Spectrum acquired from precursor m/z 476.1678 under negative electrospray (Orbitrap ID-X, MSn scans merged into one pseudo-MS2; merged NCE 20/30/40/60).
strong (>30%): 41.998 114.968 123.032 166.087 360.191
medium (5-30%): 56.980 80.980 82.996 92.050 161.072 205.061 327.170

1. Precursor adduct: [M-H]-
2. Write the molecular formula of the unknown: C23H31N3O4S2
3. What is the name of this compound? batimastat
4. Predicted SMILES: c1(SCC(C(=O)NO)C(CC(C)C)C(=O)NC(Cc2ccccc2)C(=O)NC)cccs1
